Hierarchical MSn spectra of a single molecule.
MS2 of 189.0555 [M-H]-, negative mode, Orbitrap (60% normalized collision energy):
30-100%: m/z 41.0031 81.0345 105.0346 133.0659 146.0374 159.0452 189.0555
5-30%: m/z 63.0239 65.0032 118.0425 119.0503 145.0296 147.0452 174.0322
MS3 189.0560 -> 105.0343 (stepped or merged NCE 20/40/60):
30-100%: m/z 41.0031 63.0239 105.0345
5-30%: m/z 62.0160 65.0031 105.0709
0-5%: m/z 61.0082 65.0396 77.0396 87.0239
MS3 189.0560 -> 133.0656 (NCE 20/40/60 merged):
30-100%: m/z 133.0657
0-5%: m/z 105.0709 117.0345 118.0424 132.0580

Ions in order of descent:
C11H9O3- -(C2O2)-> C9H9O-
Formula	C11H10O3
Class	Phenylpropanoids and polyketides > Isocoumarins and derivatives
Smiles	Cc1cc2c(C)cc(O)cc2c(=O)o1
Name	7-Hydroxy-3,5-dimethyl-1H-isochromen-1-one
